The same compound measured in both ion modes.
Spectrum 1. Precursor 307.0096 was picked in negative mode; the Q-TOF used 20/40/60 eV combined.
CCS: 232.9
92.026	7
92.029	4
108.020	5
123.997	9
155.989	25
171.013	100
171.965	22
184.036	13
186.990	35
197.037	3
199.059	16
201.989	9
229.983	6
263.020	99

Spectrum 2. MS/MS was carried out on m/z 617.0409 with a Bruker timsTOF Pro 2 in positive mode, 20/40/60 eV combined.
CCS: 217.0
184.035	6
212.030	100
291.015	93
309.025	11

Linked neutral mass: 308.0169 from 307.0096 as [M-H]-, 308.0168 from 617.0409 as [2M+H]+
Formula	C14H12O4S2
Fragments	from the [2M+H]+ precursor, 309.025 C14H13O4S2+, 291.015 C14H11O3S2+, 212.030 C13H8OS+, 184.035 C12H8S+
Smiles	c1cc(S(C)(=O)=O)ccc1Sc1ccccc1C(=O)O
